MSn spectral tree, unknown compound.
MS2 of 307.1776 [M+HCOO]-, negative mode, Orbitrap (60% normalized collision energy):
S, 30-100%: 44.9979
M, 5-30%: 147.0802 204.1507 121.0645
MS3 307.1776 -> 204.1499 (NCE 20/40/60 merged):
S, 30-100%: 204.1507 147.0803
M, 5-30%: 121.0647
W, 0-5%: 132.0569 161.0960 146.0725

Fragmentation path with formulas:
C15H23N4O3- -(C3H5NO3)-> C12H18N3-
1. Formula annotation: C14H22N4O
2. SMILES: CNC(=O)Nc1cnc(N2CCCCC2C)c(C)c1
